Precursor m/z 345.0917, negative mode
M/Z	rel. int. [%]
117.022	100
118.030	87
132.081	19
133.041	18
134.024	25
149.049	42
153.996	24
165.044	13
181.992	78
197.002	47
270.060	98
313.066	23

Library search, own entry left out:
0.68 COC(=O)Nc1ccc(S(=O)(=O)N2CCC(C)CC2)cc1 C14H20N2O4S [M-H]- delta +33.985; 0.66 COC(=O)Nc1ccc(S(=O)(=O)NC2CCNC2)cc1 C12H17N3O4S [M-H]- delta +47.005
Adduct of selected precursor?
[M-H]-
Mass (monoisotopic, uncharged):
346.0987
Formula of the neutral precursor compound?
C17H18N2O4S
What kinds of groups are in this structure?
methoxy, sulfonamide, carbamate, benzene ring
Which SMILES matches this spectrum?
COC(=O)Nc1ccc(S(=O)(=O)NCC2Cc3ccccc32)cc1
MS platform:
Bruker timsTOF Pro 2
Energy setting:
40 eV
Collision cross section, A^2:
184.4
